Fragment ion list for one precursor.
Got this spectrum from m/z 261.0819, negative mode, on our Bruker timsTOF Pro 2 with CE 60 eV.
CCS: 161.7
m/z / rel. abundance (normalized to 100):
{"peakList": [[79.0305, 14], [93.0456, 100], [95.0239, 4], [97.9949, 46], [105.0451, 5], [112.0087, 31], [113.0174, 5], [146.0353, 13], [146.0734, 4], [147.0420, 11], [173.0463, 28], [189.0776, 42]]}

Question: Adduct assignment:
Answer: [M-H]-
Question: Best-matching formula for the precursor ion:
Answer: C12H13N4OS-
Question: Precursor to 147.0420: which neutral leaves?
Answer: C5H8NS
Question: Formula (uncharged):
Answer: C12H14N4OS
Question: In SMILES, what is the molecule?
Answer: Cc1csc(NC(=O)c2cncnc2C(C)C)n1
Question: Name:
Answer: N-(4-methyl-1,3-thiazol-2-yl)-4-(propan-2-yl)pyrimidine-5-carboxamide
